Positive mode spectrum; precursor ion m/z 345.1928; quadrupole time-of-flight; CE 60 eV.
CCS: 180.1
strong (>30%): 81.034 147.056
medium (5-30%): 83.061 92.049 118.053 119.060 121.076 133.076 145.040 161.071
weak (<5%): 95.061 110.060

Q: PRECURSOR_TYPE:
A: [M+H]+
Q: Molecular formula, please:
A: C18H24N4O3
Q: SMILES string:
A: CCN1C(=O)CCC(C(=O)N(C)Cc2ccco2)C1c1ccnn1C
